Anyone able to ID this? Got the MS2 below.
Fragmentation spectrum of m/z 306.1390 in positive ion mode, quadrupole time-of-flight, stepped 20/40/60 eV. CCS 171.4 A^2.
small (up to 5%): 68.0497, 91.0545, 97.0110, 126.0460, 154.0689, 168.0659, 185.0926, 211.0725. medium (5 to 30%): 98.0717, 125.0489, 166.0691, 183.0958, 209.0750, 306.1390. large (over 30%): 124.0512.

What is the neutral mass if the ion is [M+H]+? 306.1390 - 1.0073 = 305.1317 Da.
10 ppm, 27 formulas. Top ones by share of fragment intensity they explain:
C11H20FN5O2S -1.5 ppm, 98%
C14H19N5OS +2.3 ppm, 98%
C12H24N3O2PS -3.1 ppm, 92%
C12H21FN3O3P +4.2 ppm, 87%
C11H23N5OS2 -8.8 ppm, 87%
Tie-break: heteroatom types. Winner C14H19N5OS (+2.3 ppm, RDBE 8); runner-up C11H20FN5O2S needs more element kinds.
Major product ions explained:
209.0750 C10H13N2OS+, loss of C4H7N3
183.0958 C9H15N2S+, loss of C5H5N3O
166.0691 C9H12NS+, loss of C5H8N4O
124.0512 C5H6N3O+, loss of C9H14N2S
98.0717 C4H8N3+, loss of C10H12N2OS
Interpreted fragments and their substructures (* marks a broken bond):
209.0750 *C(=O)NCC1CCCc2sc(C)nc21
183.0958 *NCC1CCCc2sc(C)nc21
166.0691 *CC1CCCc2sc(C)nc21
124.0512 *C(=O)c1cnn(C)c1N
Answer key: 5-amino-1-methyl-N-[(2-methyl-4,5,6,7-tetrahydro-1,3-benzothiazol-4-yl)methyl]-1H-pyrazole-4-carboxamide (C14H19N5OS); SMILES Cc1nc2c(s1)CCCC2CNC(=O)c1cnn(C)c1N
